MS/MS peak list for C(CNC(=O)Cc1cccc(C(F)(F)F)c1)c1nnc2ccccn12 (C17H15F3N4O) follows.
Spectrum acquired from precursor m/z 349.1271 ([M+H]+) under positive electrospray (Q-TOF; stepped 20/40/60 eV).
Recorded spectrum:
66.0338;21 | 93.0448;340 | 94.0524;116 | 107.0608;28 | 133.0642;24 | 134.0718;221 | 138.0792;61 | 146.0719;1000 | 159.0424;71 | 163.0986;484 | 167.0307;56 | 184.0575;69 | 329.1210;55 | 331.1167;22 | 349.1278;867
